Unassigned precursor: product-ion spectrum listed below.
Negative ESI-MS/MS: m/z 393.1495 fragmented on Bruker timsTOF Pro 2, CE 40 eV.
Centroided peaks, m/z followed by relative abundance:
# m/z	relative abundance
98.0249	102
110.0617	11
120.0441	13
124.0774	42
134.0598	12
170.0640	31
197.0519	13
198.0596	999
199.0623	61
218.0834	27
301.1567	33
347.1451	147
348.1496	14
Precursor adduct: [M+HCOO]-. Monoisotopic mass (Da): 348.1508. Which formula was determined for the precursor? C19H25N2O5S-. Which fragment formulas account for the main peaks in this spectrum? 347.1451 C18H23N2O3S-; 301.1567 C17H21N2O3-; 198.0596 C9H12NO2S-; 124.0774 C7H10NO-; 98.0249 C4H4NO2-. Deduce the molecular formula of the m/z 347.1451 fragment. C18H23N2O3S-. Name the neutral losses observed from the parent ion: CH2O2 (formic acid from the adduct) to 347.1451. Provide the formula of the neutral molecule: C18H24N2O3S. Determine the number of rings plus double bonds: 8. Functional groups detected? amide, lactam, methoxy, thioether, benzene ring. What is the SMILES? COc1ccc(CN2CC(C(=O)NC3CCSCC3)CC2=O)cc1.
